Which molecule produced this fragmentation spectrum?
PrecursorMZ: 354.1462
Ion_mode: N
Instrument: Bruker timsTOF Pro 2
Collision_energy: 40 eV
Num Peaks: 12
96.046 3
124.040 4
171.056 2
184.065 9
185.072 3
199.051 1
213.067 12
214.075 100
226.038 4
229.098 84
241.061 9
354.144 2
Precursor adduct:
[M-H]-
Suggest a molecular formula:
C19H21N3O4
Groups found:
amide, lactam, methoxy, benzene ring, pyridine
Give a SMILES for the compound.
COc1cc(OC)cc(-c2cccc(NC(=O)C3CCNC(=O)C3)n2)c1
